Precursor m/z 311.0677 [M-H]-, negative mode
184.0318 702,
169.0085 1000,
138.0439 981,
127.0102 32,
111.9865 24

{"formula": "C14H14F2N2O2S", "fragments": "184.0318 C7H8N2O2S-, 169.0085 C6H5N2O2S-, 138.0439 C6H6N2O2-", "groups": "thioether; benzene ring; pyrimidine; aryl fluoride", "name": "6-({[(3,4-difluorophenyl)methyl]sulfanyl}methyl)-1,3-dimethyl-1,2,3,4-tetrahydropyrimidine-2,4-dione", "smiles": "c1c(CSCc2ccc(F)c(F)c2)n(C)c(=O)n(C)c1=O", "instrument": "Bruker timsTOF Pro 2", "collision_energy": "40 eV", "ccs": "167.7"}
